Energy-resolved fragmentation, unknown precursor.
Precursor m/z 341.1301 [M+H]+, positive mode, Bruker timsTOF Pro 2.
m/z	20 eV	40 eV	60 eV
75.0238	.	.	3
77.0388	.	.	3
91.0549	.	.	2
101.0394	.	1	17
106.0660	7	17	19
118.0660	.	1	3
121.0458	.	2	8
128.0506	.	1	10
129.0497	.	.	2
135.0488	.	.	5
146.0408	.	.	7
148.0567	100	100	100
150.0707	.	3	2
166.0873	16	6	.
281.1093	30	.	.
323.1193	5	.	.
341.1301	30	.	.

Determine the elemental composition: C19H17FN2O3
SMILES: O=C(O)CCc1ccc(NC(=O)Cc2c[nH]c3ccc(F)cc23)cc1
